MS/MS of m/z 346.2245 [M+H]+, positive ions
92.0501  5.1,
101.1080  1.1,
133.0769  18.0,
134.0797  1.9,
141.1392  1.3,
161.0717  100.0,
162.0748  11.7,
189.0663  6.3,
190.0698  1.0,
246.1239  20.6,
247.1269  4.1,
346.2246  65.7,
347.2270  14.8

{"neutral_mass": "345.2165", "formula": "C18H27N5O2", "name": "2-(3-methyl-2-oxo-2,3-dihydro-1H-1,3-benzodiazol-1-yl)-N-[3-(4-methylpiperazin-1-yl)propyl]acetamide", "smiles": "CN1CCN(CCCNC(=O)Cn2c(=O)n(C)c3ccccc32)CC1", "instrument": "Bruker timsTOF Pro 2", "collision_energy": "20/40/60 eV combined", "ccs": "181.2"}
